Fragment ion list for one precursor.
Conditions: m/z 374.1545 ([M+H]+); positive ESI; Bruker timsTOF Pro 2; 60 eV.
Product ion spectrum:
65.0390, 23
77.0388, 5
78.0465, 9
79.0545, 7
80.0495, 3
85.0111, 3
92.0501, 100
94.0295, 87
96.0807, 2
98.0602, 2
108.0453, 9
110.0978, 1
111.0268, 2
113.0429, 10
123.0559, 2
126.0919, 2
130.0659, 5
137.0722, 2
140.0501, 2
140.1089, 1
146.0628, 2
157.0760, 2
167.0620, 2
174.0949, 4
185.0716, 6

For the [M+H]+ case the neutral comes to 374.1545 - 1.0073 = 373.1472 Da.
Mass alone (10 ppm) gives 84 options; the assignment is C19H23N3O3S, error +3.2 ppm, RDBE 10.
The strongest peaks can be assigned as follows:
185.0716 C11H9N2O+, loss of C8H15NO2S
108.0453 C6H6NO+, loss of C13H18N2O2S
94.0295 C5H4NO+, loss of C14H20N2O2S
92.0501 C6H6N+, loss of C13H18N2O3S
79.0545 C6H7+, loss of C13H17N3O3S
78.0465 C6H6+, loss of C13H18N3O3S
65.0390 C5H5+, loss of C14H19N3O3S
The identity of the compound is O=C(c1cc[nH]c1)N1CCOC2(CCS(=O)(=Nc3ccccc3)CC2)C1, formula C19H23N3O3S.
